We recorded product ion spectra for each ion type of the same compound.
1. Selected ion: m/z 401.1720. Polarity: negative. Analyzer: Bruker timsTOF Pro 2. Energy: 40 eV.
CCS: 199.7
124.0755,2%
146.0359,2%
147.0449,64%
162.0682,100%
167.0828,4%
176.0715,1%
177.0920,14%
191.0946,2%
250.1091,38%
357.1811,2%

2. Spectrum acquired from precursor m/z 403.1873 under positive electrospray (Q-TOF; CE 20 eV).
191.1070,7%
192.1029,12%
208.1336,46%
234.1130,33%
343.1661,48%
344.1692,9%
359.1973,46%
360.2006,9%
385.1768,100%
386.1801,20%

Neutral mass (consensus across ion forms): 402.1793 from 401.1720 as [M-H]-; 402.1800 from 403.1873 as [M+H]+
formula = C21H26N2O6
fragments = from the [M-H]- precursor, 250.1091 C13H16NO4-, 177.0920 C11H13O2-, 167.0828 C8H11N2O2-, 162.0682 C10H10O2-, 147.0449 C9H7O2-
smiles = c1(C)onc(C)c1CCC(=O)N1CCc2cc(OC)c(OC)cc2C1CC(=O)O
